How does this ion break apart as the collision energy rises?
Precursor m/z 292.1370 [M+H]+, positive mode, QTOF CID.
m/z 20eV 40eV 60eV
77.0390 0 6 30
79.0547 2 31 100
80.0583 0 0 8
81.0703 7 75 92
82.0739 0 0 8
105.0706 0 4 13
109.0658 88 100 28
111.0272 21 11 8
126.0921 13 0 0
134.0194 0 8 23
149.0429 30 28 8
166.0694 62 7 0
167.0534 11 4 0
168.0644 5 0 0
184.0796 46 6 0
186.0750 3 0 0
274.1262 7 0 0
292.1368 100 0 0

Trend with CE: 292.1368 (C16H22NO2S+) dominant early, 79.0547 (C6H7+) dominant late.
1. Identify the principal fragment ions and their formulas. 184.0796 C9H14NOS+; 167.0534 C9H11OS+; 166.0694 C9H12NS+; 149.0429 C9H9S+; 134.0194 C8H6S+; 126.0921 C7H12NO+; 111.0272 C6H7S+; 109.0658 C7H9O+
2. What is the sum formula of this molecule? C16H21NO2S
3. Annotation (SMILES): CC1(CNC(=O)C2C3CCCC32)OCCc2sccc21
